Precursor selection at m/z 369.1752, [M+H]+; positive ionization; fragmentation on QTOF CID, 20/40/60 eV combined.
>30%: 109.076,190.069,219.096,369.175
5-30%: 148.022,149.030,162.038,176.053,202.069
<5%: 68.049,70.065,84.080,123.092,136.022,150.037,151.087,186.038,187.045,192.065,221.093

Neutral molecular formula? C20H24N4OS. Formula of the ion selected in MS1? C20H25N4OS+. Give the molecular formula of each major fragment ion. 219.096 C12H15N2S+; 202.069 C12H12NS+; 190.069 C11H12NS+; 176.053 C10H10NS+; 162.038 C9H8NS+; 149.030 C8H7NS+; 148.022 C8H6NS+; 109.076 C6H9N2+. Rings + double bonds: 11. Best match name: 1-[3-(1,3-benzothiazol-2-yl)piperidin-1-yl]-3-(1,3-dimethyl-1H-pyrazol-4-yl)propan-1-one. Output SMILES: Cc1nn(C)cc1CCC(=O)N1CCCC(c2nc3ccccc3s2)C1.
